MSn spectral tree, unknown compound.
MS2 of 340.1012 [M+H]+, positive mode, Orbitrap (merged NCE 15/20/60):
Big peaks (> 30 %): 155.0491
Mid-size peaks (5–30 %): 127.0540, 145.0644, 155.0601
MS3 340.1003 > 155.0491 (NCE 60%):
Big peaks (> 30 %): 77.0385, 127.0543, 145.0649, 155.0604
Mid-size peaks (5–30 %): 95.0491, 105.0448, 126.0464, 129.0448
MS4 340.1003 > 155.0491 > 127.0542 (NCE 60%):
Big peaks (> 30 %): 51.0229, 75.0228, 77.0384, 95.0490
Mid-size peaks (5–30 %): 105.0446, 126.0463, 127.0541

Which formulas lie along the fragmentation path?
C19H18NO3S+ -(C8H11NO2S)-> C11H7O+ -(CO)-> C10H7+
- Anyone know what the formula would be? C19H17NO3S
- So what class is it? Naphthalenecarboxylic acids and derivatives
- Give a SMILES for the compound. CCc1cc(C(=O)OC)c(NC(=O)c2cccc3ccccc23)s1
